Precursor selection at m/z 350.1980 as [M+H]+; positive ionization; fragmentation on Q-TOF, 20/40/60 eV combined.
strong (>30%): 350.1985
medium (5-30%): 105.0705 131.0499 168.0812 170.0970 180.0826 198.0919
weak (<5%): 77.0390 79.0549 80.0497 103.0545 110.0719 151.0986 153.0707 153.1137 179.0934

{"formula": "C20H23N5O", "groups": "amide; benzene ring", "smiles": "CCc1nnc2n1CCN(C(=O)c1cccn1CCc1ccccc1)C2", "name": "2-{3-ethyl-5H,6H,7H,8H-[1,2,4]triazolo[4,3-a]pyrazine-7-carbonyl}-1-(2-phenylethyl)-1H-pyrrole"}
